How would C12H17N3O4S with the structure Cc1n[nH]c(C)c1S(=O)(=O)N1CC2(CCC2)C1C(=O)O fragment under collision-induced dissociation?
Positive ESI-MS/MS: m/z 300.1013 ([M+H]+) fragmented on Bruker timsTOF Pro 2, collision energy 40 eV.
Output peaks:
{79.055, 27}[C6H7+] {81.058, 24}[C5H7N+] {94.066, 28}[C6H8N+] {95.061, 90}[C5H7N2+] {95.074, 31}[C6H9N+] {96.069, 245}[C5H8N2+] {96.082, 183}[C6H10N+] {97.077, 99}[C5H9N2+] {111.056, 70} {141.012, 29}[C5H5N2OS+] {142.087, 33}[C7H12NO2+] {159.023, 1000}[C5H7N2O2S+] {161.039, 27}[C5H9N2O2S+] {188.050, 49}[C6H10N3O2S+]
Collision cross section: 166.6
